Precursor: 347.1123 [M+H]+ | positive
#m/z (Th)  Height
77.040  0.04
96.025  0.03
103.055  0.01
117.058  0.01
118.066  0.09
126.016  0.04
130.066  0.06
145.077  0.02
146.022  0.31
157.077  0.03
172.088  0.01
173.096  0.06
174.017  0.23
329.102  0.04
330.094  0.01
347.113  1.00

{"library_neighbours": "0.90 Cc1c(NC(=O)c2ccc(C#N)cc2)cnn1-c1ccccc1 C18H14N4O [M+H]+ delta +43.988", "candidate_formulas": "C14H23ClN4S2 (-0.7 ppm), C17H13F3N4O (+2.5 ppm), C19H22O2S2 (-3.2 ppm), C11H18ClF3N4O3 (+8.9 ppm); 90 CHNOPSFCl formulas within 10 ppm", "formula": "C17H13F3N4O", "rdbe": "12", "smiles": "c1cccc(-n2ncc(NC(=O)c3ccc(C(F)(F)F)nc3)c2C)c1", "instrument": "Bruker timsTOF Pro 2", "collision_energy": "20/40/60 eV combined", "ccs": "185.5"}
